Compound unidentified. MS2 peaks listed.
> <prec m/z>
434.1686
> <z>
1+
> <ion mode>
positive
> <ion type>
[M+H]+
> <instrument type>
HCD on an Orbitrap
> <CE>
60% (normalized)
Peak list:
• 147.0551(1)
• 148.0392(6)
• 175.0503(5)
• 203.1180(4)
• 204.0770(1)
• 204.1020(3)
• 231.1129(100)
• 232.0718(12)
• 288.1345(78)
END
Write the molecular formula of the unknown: C22H22F3N3O3. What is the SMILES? c12c(n(C)c(=O)n(C)c1=O)NC1=C(C(=O)CC(C)(C)C1)C2c1ccc(C(F)(F)F)cc1.
